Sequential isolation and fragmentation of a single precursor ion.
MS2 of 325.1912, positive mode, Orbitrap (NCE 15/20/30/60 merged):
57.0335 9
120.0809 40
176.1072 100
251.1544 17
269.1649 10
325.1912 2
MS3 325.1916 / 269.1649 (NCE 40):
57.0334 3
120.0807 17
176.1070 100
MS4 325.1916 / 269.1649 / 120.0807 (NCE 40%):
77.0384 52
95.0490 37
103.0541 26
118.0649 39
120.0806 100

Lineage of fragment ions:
C20H25N2O2+, minus C3H4O gives C17H21N2O+, minus C9H11NO gives C8H10N+
- The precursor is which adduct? [M+H]+
- Formula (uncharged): C20H24N2O2
- SMILES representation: CCC(=O)N(CCN(C(=O)CC)c1ccccc1)c1ccccc1
